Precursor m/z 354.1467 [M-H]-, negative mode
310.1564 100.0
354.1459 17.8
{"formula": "C19H21N3O4", "neutral_losses": "CO2 (carbon dioxide) to 310.1564", "name": "5-({2-methyl-5-[(morpholin-4-yl)methyl]phenyl}carbamoyl)pyridine-2-carboxylic acid", "smiles": "Cc1ccc(CN2CCOCC2)cc1NC(=O)c1ccc(C(=O)O)nc1", "instrument": "Bruker timsTOF Pro 2", "collision_energy": "stepped 20/40 eV", "ccs": "192.9"}
